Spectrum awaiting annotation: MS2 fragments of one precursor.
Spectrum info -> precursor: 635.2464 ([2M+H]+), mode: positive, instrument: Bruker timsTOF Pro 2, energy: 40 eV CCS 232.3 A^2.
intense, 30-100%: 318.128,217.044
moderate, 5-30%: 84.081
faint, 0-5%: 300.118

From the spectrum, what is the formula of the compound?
C16H19N3O2S
Functional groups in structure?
amide; alcohol; aniline nitrogen; benzene ring; piperidine
Write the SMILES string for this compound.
O=C(c1cccc(NCc2cnsc2)c1)N1CCCC(O)C1
